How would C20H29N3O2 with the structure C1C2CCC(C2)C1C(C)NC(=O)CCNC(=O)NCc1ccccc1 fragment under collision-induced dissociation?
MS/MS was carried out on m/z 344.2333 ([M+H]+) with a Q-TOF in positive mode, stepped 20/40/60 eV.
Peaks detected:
30-100% at m/z 81.0698 91.0548 211.1811.
5-30% at m/z 67.0543 72.0445 89.0711 108.0813 115.0506 123.1172 205.0975 237.1604 344.2340.
CCS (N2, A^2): 193.5
